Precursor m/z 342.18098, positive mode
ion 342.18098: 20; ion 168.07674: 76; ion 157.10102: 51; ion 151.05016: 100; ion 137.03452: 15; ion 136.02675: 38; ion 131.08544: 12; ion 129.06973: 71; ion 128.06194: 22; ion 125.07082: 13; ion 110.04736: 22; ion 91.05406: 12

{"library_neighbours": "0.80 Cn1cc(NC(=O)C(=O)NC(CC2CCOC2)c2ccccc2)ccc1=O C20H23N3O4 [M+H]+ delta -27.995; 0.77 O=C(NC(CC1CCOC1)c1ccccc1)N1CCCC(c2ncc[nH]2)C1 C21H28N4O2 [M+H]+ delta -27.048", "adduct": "[M+H]+", "formula": "C19H23N3O3", "precursor_ion": "C19H24N3O3+", "smiles": "c1cc(NC(=O)NC(CC2CCOC2)c2ccccc2)cnc1OC", "instrument": "Orbitrap ID-X, MSn scans merged into one pseudo-MS2", "collision_energy": "stepped or merged NCE 20/30/40/60"}
